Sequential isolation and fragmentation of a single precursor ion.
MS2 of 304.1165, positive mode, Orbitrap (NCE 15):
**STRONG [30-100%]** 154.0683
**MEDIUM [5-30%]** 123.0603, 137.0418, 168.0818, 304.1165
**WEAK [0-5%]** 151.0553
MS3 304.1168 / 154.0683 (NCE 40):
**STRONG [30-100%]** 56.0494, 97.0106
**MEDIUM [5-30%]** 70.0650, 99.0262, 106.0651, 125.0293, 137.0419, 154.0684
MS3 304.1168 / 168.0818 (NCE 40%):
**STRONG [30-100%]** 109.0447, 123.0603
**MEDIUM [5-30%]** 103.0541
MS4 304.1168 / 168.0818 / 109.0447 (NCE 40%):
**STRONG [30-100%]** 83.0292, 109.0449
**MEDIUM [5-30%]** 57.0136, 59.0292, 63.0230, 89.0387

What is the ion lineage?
C17H19FNOS+, minus C9H7FO gives C8H12NS+
C17H19FNOS+, minus C8H8S gives C9H11FNO+, minus C2H5NO gives C7H6F+
ADDUCT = [M+H]+
FORMULA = C17H18FNOS
SMILES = O=C(CCc1ccccc1F)NCC1(c2ccsc2)CC1
